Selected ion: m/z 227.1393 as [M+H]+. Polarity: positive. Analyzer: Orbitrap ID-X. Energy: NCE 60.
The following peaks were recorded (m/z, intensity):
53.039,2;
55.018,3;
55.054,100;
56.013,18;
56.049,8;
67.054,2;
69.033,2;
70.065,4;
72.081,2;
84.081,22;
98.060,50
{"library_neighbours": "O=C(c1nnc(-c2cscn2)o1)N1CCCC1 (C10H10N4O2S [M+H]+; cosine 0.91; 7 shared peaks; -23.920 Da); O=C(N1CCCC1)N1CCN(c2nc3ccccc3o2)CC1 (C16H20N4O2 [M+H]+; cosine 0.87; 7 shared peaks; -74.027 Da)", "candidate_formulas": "C11H18N2O3 (+1.2 ppm), C9H20F2N2S (+2.2 ppm), C8H19FN2O4 (-3.8 ppm)", "formula": "C11H18N2O3", "fragments": "98.060 C5H8NO+; 84.081 C5H10N+; 55.054 C4H7+", "diagnostic_ions": "84.081 = tetrahydropyridinium (piperidine type); 70.065 = pyrrolinium (proline/pyrrolidine immonium)", "smiles": "O=C(O)C1CCCN(C(=O)N2CCCC2)C1"}
